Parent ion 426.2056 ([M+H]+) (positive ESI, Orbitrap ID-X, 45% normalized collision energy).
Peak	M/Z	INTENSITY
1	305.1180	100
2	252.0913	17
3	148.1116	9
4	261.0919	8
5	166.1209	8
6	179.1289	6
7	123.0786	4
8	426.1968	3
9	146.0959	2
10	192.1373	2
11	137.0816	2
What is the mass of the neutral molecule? 425.1998. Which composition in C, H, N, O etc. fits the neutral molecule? C21H27N7OS. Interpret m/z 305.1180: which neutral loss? C8H11N. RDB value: 12. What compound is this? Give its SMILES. CCN(CCNC(=O)c1nc(N2CCSCC2)c2cnn(C)c2n1)c1ccccc1. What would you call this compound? N-{2-[ETHYL(PHENYL)AMINO]ETHYL}-1-METHYL-4-(THIOMORPHOLIN-4-YL)-1H-PYRAZOLO[3,4-D]PYRIMIDINE-6-CARBOXAMIDE.
